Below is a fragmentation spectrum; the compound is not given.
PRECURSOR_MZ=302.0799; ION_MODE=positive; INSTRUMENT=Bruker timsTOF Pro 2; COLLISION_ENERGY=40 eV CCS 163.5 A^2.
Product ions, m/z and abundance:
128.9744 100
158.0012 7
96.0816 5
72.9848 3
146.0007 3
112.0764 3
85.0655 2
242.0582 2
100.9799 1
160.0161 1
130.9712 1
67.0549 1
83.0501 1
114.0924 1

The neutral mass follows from [M+H]+ as 302.0799 - 1.0073 = 301.0726 Da.
Elemental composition C13H16ClNO5 (+3.1 ppm, RDBE 6), picked from 50 formulas within 10 ppm.
Observed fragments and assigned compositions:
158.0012 C6H5ClNO2+, loss of C7H12O3
146.0007 C5H5ClNO2+, loss of C8H12O3
128.9744 C5H2ClO2+, loss of C8H15NO3
96.0816 C6H10N+, loss of C7H7ClO5
72.9848 C3H2Cl+, loss of C10H15NO5
Here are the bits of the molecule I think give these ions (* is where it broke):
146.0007 *N(*)C(=O)c1ccc(Cl)o1
128.9744 *C(=O)c1ccc(Cl)o1
Compound: c1cc(Cl)oc1C(=O)N(CCC(=O)O)CC1CCCO1; Formula: C13H16ClNO5
